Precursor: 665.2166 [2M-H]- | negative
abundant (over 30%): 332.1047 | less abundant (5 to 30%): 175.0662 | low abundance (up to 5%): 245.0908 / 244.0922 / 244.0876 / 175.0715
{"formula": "C16H16FN3O4", "fragments": "332.1047 C16H15FN3O4-", "smiles": "Cc1nc2cc(F)cc(C(=O)N3CCOC(C(=O)O)C3)c2nc1C", "instrument": "Bruker timsTOF Pro 2", "collision_energy": "stepped 20/40/60 eV", "ccs": "233.0"}
